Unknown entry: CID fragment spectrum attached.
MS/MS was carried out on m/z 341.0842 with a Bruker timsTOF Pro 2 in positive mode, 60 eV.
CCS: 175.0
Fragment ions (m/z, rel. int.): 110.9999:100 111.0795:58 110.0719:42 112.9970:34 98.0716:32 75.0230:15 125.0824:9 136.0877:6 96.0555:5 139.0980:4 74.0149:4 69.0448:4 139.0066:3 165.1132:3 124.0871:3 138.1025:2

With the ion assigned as [M+H]+, the free molecule has mass 341.0842 - 1.0073 = 340.0769.
Of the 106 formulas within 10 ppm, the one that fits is C14H17ClN4O2S (+2.5 ppm, RDBE 8).
Here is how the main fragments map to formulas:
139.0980 C6H11N4+, loss of C8H7ClO2S
136.0877 C7H10N3+, loss of C7H8ClNO2S
125.0824 C5H9N4+, loss of C9H9ClO2S
110.9999 C6H4Cl+, loss of C8H14N4O2S
110.0719 C5H8N3+, loss of C9H10ClNO2S
98.0716 C4H8N3+, loss of C10H10ClNO2S
96.0555 C4H6N3+, loss of C10H12ClNO2S
75.0230 C6H3+, loss of C8H15ClN4O2S
74.0149 C6H2+, loss of C8H16ClN4O2S
Conclusion: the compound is n1nc(CN(CC=C)S(=O)(=O)c2cccc(Cl)c2)n(C)c1C, formula C14H17ClN4O2S.
